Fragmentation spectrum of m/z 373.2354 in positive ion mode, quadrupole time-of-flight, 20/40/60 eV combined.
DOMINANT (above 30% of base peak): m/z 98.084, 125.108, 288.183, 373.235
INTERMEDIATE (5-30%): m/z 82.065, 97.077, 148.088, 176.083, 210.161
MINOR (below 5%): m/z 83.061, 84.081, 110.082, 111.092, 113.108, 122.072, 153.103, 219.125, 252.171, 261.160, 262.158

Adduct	[M+H]+
Candidate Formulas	C10H30FN10O2P (+1.7 ppm), C19H28N6O2 (+2.0 ppm), C21H34F2OS (-4.6 ppm), C14H34FN4O4P (-5.5 ppm), C13H33ClN6O4 (+7.9 ppm); 42 CHNOPSFCl formulas within 10 ppm
Formula	C19H28N6O2
Smiles	Cc1c(-c2cc(CN3CCN(C(C)C(=O)NC4CC4)CC3)on2)cnn1C
